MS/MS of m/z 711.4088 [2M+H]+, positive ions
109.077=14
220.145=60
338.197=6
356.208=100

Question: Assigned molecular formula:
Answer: C19H25N5O2
Question: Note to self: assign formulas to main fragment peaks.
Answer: 356.208 C19H26N5O2+, 220.145 C12H18N3O+, 109.077 C6H9N2+
Question: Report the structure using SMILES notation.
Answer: Cc1n[nH]c(C)c1CC(=O)N1CC2CCCC2(c2nnc(C3CC3)o2)C1
Question: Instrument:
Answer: Bruker timsTOF Pro 2
Question: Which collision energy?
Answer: 60 eV
Question: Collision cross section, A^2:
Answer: 269.3
